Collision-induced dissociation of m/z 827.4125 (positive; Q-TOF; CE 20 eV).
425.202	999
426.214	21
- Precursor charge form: [2M+Na]+
- Give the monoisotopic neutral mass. 402.2119
- Composition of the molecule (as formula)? C23H28F2N2O2
